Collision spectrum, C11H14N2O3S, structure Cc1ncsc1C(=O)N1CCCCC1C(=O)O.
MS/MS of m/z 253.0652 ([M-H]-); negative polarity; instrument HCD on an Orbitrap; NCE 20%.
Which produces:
  209.0746,999 "C10H13N2OS-"
  98.0066,828 "C4H4NS-"
  253.0643,743 "C11H13N2O3S-"
  110.0607,202 "C6H8NO-"
  182.0639,146 "C9H12NOS-"
  100.0397,114 "C4H6NO2-"
  70.9957,61
  59.9910,60
  175.0867,51
  154.0505,42 "C7H8NO3-"
